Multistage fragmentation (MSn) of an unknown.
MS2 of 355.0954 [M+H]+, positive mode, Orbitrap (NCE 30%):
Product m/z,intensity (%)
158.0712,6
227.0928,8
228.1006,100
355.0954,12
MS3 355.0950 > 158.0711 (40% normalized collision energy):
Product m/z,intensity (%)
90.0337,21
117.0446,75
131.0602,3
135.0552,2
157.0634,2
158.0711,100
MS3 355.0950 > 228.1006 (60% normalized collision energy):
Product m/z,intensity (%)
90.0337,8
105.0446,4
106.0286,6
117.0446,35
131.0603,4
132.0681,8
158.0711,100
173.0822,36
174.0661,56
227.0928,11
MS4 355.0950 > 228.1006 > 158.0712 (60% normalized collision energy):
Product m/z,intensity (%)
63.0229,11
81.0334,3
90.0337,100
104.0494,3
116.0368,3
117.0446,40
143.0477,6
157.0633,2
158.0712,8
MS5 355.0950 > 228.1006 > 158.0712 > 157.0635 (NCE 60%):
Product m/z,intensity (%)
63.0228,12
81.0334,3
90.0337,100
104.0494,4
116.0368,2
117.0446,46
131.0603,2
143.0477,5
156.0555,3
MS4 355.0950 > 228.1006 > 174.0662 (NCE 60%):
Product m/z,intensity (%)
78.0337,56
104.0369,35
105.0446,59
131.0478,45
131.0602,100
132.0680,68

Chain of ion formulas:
C18H16ClN4O2+ -(C6H4ClO)-> C12H12N4O+
1. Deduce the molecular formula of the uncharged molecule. C18H15ClN4O2
2. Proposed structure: CC(Oc1cccc(Cl)c1)c1nc(-c2ccc3ncn(C)c3c2)no1
3. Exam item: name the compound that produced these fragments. 6-{5-[1-(3-CHLOROPHENOXY)ETHYL]-1,2,4-OXADIAZOL-3-YL}-1-METHYL-1H-1,3-BENZODIAZOLE
